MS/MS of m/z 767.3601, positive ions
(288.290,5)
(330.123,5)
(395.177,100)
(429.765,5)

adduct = [2M+Na]+
neutral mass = 372.1849
formula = C21H25FN2O3
instrument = Bruker timsTOF Pro 2
collision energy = 60 eV
ccs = 288.2
